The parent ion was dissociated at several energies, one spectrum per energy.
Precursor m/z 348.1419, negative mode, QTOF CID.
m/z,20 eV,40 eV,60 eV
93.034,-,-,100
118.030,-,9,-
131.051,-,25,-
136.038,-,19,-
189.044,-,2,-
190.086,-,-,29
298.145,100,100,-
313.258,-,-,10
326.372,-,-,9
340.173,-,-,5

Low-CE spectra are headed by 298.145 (C18H20NO3-); high-CE spectra are headed by 93.034 (C6H5O-).
adduct	[M-H]-
formula	C19H21F2NO3
smiles	CC(CO)(CNC(=O)c1ccccc1OC(F)F)Cc1ccccc1
